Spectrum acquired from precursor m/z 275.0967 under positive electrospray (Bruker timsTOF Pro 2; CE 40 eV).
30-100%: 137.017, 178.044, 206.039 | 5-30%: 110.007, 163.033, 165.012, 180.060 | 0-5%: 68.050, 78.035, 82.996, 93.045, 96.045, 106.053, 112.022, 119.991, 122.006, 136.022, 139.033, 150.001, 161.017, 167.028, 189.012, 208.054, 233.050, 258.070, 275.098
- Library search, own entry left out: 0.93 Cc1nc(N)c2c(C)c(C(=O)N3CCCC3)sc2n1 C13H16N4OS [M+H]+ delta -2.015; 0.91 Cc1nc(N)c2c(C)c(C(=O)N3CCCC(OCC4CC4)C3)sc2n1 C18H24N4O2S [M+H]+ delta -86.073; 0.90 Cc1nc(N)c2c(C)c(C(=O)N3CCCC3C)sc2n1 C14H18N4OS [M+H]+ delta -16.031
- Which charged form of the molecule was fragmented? [M+H]+
- Formulas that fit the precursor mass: C8H18O10 (-2.1 ppm), C13H14N4OS (+2.2 ppm), C7H16F2N4O3S (-6.2 ppm); 31 CHNOPSFCl formulas within 10 ppm
- Provide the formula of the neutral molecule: C13H14N4OS
- Major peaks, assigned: 258.070 C13H12N3OS+; 206.039 C9H8N3OS+; 180.060 C8H10N3S+; 178.044 C8H8N3S+; 163.033 C8H7N2S+; 161.017 C8H5N2S+
- Tentative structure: C1=CCN(C(=O)c2sc3nc(C)nc(N)c3c2C)C1
